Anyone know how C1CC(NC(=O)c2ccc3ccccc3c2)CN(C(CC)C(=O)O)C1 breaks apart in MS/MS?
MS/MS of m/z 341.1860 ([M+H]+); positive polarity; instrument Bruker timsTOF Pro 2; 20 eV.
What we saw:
big peaks [above 30% of base peak]: 170.118 / 341.187 | mid-size peaks [5-30%]: 141.139 / 155.049 / 238.123 / 295.182 | small peaks [below 5%]: 124.111
